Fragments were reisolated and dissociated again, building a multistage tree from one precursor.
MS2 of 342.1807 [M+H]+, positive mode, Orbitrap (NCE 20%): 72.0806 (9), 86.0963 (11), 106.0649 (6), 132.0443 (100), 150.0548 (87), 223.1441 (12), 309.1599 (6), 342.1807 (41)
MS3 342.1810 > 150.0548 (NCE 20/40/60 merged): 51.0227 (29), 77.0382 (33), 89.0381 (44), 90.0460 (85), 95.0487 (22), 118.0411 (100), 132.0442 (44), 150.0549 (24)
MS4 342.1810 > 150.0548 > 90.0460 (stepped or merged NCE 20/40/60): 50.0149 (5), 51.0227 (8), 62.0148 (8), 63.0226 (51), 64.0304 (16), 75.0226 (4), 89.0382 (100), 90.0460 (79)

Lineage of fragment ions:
C19H24N3O3+ -(C11H16N2O)-> C8H8NO2+ -(CH2NO2)-> C7H6+
Q: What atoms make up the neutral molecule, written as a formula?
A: C19H23N3O3
Q: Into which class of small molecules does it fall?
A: N-phenylureas
Q: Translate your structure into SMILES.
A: CCCCN(Cc1ccc(C(=O)NO)cc1)C(=O)Nc1ccccc1
Q: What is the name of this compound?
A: Nexturastat A
